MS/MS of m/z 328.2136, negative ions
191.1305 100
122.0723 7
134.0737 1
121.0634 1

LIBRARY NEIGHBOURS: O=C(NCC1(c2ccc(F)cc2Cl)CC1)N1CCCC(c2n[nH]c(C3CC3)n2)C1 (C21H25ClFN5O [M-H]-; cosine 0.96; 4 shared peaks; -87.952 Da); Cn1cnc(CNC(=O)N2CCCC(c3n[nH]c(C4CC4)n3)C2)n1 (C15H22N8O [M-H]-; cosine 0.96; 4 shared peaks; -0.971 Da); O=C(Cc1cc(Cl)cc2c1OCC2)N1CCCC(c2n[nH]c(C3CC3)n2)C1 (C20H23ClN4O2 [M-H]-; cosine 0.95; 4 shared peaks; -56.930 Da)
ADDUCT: [M-H]-
FORMULA: C18H27N5O
RDBE: 8
SMILES: O=C(NCC1CC=CCC1)N1CCCC(c2n[nH]c(C3CC3)n2)C1
INSTRUMENT: Bruker timsTOF Pro 2
COLLISION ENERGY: 40 eV
CCS: 183.1
